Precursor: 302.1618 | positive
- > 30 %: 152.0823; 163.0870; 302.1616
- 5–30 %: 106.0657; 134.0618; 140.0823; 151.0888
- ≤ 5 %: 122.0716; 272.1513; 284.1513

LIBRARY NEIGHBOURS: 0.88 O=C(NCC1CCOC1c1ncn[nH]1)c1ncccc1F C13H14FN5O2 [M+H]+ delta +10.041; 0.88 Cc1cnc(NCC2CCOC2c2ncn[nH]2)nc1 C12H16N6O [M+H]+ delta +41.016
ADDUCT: [M+H]+
NEUTRAL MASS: 301.1539
FORMULA: C15H19N5O2
FRAGMENTS: 284.1513 C15H18N5O+; 163.0870 C9H11N2O+; 152.0823 C7H10N3O+; 151.0888 C8H11N2O+; 140.0823 C6H10N3O+; 134.0618 C8H8NO+; 106.0657 C7H8N+
SMILES: CCc1cccnc1C(=O)NCC1CCOC1c1ncn[nH]1
INSTRUMENT: Bruker timsTOF Pro 2
COLLISION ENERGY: 20 eV
CCS: 170.7
